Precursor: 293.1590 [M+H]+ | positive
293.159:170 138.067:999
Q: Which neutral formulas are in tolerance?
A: C14H23ClF2N2 (-0.2 ppm), C12H19F3N4O (+2.1 ppm), C8H21N8O2P (-2.7 ppm), C14H20N4O3 (-6.2 ppm); 16 CHNOPSFCl formulas within 10 ppm
Q: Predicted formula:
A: C12H19F3N4O
Q: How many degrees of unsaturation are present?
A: 4
Q: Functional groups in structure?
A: urea, pyrazole, trifluoromethyl
Q: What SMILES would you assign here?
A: c1(C)cc(NC(=O)N(CCCC)CC(F)(F)F)n(C)n1
Q: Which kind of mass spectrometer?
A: Bruker timsTOF Pro 2
Q: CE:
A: 20 eV
Q: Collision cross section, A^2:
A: 166.4
